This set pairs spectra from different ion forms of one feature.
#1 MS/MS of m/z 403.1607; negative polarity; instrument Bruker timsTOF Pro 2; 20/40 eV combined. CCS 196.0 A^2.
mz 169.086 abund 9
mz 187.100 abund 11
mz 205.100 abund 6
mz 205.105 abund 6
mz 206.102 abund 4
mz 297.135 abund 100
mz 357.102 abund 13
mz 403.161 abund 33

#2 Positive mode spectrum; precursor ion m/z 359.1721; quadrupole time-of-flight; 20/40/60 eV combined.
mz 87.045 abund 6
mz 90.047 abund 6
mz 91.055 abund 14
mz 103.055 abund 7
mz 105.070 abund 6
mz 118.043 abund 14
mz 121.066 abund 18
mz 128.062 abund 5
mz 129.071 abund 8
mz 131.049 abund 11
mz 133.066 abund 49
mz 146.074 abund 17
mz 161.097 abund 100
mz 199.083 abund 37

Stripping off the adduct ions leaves 358.1625 from 403.1607 as [M+HCOO]-, 358.1648 from 359.1721 as [M+H]+.
Formula: C18H22N4O4
Fragments: from the [M+HCOO]- precursor, 297.135 C16H17N4O2-; 187.100 C10H11N4-
Smiles: C1CCC1(NC(=O)c1cn(C2COCC2O)nn1)c1cccc(OC)c1
